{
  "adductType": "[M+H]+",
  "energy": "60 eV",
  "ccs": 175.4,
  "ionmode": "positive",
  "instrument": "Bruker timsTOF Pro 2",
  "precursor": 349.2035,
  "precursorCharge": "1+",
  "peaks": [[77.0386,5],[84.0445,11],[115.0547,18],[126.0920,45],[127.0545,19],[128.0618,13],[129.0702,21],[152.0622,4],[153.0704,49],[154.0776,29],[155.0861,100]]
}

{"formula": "C21H24N4O", "smiles": "CC(c1ccc2ccccc2c1)N(C(=O)CCCn1cncn1)C1CC1", "name": "N-cyclopropyl-N-[1-(naphthalen-2-yl)ethyl]-4-(1H-1,2,4-triazol-1-yl)butanamide"}
